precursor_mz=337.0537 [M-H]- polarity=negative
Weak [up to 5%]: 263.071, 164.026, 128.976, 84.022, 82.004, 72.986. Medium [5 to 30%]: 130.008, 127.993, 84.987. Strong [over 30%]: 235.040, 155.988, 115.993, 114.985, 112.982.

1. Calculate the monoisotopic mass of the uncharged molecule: 338.0604
2. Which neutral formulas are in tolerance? C9H18ClF3N4S2 (-1.1 ppm), C14H15ClN4O2S (+1.6 ppm), C17H13F3O2S (+6.3 ppm), C17H11FN4OS (-8.2 ppm); 117 CHNOPSFCl formulas within 10 ppm
3. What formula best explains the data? C14H15ClN4O2S
4. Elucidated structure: O=C(CSc1n[nH]c(=O)[nH]1)NC1(c2ccc(Cl)cc2)CCC1
5. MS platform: Bruker timsTOF Pro 2
6. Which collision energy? 40 eV
7. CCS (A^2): 176.9
